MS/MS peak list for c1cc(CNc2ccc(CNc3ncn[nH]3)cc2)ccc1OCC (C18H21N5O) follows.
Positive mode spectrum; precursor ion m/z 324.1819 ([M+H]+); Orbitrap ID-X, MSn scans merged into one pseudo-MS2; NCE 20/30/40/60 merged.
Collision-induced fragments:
51.0229 (9), 53.0385 (5), 55.0178 (6), 77.0385 (24), 79.0541 (8), 95.0490 (20), 105.0446 (7), 106.0649 (4), 107.0490 (100), 135.0801 (70), 240.1383 (36)
